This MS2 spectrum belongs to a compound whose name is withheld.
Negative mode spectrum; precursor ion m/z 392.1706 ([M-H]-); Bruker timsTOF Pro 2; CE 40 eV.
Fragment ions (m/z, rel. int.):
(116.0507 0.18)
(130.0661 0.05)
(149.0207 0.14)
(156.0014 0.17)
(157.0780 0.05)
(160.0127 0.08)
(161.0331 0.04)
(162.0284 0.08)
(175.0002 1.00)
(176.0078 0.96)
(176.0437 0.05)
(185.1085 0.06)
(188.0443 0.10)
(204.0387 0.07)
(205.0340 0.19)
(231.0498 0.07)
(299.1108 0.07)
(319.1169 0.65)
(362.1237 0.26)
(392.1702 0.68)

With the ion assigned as [M-H]-, the free molecule has mass 392.1706 + 1.0073 = 393.1779.
Q: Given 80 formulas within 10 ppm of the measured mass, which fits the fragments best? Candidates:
C14H28N5O6P +0.4 ppm, 95%
C14H28FN7OS2 -0.5 ppm, 99%
C19H22F3N5O +0.6 ppm, 100%
Going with C19H22F3N5O here - most fragments fit it, +0.6 ppm off, RDBE 10.
Product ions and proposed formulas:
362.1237 C17H15F3N5O-, loss of C2H6
319.1169 C16H14F3N4-, loss of C3H7NO
205.0340 C6H4F3N4O-, loss of C13H17N
188.0443 C7H5F3N3-, loss of C12H16N2O
176.0078 C5HF3N3O-, loss of C14H20N2
156.0014 C5F2N3O-, loss of C14H21FN2
116.0507 C8H6N-, loss of C11H15F3N4O
Match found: C19H22F3N5O / CCn1ncc(NC(=O)N2CCCN3c4ccccc4CC3C2)c1C(F)(F)F
